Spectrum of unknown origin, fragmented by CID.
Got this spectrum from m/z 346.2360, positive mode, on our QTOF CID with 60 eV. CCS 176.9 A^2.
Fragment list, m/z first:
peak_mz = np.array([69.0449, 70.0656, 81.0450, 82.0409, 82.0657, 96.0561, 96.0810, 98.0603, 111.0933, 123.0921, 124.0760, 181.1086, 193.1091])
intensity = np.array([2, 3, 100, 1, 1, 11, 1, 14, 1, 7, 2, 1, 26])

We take [M+H]+, so the intact neutral weighs 346.2360 - 1.0073 = 345.2287 Da.
Considering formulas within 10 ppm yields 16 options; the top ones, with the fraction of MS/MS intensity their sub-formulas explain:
C14H28FN7O2 -0.4 ppm, 100%
C17H27N7O +2.9 ppm, 100%
C17H35N3S2 +4.3 ppm, 91%
Tie-break: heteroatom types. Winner C17H27N7O (+2.9 ppm, RDBE 8); runner-up C14H28FN7O2 needs more element kinds.
Explained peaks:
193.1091 C9H13N4O+, loss of C8H15N3
123.0921 C7H11N2+, loss of C10H17N5O
98.0603 C5H8NO+, loss of C12H20N6
96.0561 C4H6N3+, loss of C13H22N4O
81.0450 C4H5N2+, loss of C13H23N5O
70.0656 C4H8N+, loss of C13H20N6O
Structural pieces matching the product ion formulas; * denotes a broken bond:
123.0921 *Cc1nccn1C(C)C
96.0561 *C(C)n1cncn1
81.0450 *Cc1nccn1*
Result: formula C17H27N7O, SMILES CC(C(=O)N1CCCN(Cc2nccn2C(C)C)CC1)n1cncn1
